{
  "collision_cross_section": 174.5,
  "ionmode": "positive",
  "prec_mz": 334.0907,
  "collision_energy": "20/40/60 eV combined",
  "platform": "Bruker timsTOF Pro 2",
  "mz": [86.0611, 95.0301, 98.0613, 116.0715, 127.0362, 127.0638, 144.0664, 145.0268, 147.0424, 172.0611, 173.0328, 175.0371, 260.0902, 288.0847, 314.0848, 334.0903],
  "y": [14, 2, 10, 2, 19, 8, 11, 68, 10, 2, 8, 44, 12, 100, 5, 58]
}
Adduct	[M+H]+
Formula	C14H14F3NO5
Smiles	O=C(O)C1CN(C(=O)COc2ccc(C(F)(F)F)cc2)CCO1
